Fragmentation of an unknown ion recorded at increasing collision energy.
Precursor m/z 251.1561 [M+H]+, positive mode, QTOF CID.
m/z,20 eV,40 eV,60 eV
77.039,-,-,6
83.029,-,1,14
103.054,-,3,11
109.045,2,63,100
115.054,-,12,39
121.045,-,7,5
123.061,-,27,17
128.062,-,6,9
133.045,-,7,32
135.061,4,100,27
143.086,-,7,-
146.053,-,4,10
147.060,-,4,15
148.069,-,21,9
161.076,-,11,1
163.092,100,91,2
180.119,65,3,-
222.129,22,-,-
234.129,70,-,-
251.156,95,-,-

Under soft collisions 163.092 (C11H12F+) leads; under hard collisions 109.045 (C7H6F+) leads.
1. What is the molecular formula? C14H19FN2O
2. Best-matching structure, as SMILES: c1(C2CC(C)CN2C(=O)CCN)ccccc1F
